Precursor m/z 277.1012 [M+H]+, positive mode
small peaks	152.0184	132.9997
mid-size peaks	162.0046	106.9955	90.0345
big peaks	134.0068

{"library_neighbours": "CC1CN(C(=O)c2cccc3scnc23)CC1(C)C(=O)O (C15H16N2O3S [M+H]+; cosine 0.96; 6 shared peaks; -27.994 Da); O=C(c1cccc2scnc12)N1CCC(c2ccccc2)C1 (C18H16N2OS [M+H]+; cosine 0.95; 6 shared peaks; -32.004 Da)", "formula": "C14H16N2O2S", "smiles": "CC1CN(C(=O)c2ccc3ncsc3c2)CC1CO", "instrument": "Bruker timsTOF Pro 2", "collision_energy": "60 eV", "ccs": "164.2"}
